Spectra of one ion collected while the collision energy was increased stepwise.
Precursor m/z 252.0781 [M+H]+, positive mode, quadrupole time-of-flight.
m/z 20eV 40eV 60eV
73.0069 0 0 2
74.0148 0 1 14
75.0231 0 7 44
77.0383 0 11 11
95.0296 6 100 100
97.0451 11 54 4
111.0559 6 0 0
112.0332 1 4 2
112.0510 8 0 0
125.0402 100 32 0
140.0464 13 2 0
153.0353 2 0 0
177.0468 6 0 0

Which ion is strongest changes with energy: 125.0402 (C7H6FO+) at the low end, 95.0296 (C6H4F+) at the high end.
1. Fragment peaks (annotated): 125.0402 C7H6FO+, 97.0451 C6H6F+, 95.0296 C6H4F+, 77.0383 C6H5+, 75.0231 C6H3+
2. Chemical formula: C11H10FN3O3
3. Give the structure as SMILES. Cc1nonc1NC(=O)COc1ccc(F)cc1
